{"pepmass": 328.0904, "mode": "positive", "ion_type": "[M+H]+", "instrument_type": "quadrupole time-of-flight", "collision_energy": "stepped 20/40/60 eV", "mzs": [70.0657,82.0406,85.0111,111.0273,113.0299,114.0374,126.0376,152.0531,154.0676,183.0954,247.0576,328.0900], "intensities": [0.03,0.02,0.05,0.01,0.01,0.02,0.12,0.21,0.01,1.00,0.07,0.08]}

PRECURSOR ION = C12H18N5O2S2+
FRAGMENTS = 247.0576 C9H15N2O2S2+; 183.0954 C9H15N2S+; 152.0531 C8H10NS+; 126.0376 C6H8NS+; 70.0657 C4H8N+
FORMULA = C12H17N5O2S2
RDBE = 7
SMILES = C1CCc2nc(C)sc2C1N(C)S(=O)(=O)c1cn(C)nn1
